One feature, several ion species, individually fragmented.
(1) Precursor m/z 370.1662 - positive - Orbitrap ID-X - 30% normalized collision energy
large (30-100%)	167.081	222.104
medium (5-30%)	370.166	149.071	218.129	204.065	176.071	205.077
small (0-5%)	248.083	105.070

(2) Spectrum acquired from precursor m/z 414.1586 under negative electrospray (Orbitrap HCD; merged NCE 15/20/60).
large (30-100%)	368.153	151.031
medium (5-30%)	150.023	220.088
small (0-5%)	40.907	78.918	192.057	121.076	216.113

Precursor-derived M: 369.1589 from 370.1662 as [M+H]+, 369.1604 from 414.1586 as [M+HCOO]-.
Q: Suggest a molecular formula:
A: C19H20FN5O2
Q: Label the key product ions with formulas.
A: from the [M+HCOO]- precursor, 368.153 C19H19FN5O2-
Q: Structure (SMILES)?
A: O=C(c1n[nH]c2c1CCCC2)N1CCC(Nc2nc3c(F)cccc3o2)C1
